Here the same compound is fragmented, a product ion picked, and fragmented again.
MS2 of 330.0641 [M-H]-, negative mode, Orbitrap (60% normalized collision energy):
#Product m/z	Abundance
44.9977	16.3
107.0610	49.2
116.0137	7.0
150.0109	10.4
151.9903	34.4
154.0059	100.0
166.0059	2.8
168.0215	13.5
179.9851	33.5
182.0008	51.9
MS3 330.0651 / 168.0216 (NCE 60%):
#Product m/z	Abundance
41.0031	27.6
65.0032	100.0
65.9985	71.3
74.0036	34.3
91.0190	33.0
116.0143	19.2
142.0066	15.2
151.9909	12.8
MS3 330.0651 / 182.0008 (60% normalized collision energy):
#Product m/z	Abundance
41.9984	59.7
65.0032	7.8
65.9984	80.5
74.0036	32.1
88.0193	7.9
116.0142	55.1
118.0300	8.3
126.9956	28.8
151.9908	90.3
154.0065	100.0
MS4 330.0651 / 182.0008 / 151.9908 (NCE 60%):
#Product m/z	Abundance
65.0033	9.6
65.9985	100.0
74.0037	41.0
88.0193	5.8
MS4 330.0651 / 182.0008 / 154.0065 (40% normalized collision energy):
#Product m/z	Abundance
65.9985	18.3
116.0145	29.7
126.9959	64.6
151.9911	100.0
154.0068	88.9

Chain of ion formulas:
C16H13ClN3O3-, minus C8H6N2O2 gives C8H7ClNO-
C16H13ClN3O3-, minus C8H8N2O gives C8H5ClNO2-, minus CH2O gives C7H3ClNO-
C16H13ClN3O3-, minus C8H8N2O gives C8H5ClNO2-, minus CO gives C7H5ClNO-
- Give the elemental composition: C16H14ClN3O3
- Proposed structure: Cc1ccncc1NC(=O)CN1C(=O)COc2ccc(Cl)cc21
